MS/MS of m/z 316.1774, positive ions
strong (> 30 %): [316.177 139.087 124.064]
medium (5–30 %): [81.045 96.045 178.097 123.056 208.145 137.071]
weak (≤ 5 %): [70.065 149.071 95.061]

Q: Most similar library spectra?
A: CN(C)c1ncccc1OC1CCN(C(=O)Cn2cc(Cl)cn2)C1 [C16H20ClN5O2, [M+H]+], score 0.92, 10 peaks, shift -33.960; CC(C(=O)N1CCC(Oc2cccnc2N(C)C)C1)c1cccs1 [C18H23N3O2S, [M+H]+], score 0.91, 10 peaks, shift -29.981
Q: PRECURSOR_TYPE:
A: [M+H]+
Q: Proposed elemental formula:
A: C16H21N5O2
Q: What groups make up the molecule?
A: amide; pyridine; pyrrolidine; pyrazole
Q: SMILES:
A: c1ccc(OC2CCN(C(=O)Cn3cccn3)C2)c(N(C)C)n1
Q: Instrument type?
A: Bruker timsTOF Pro 2
Q: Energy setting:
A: 20/40/60 eV combined
Q: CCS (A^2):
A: 162.6
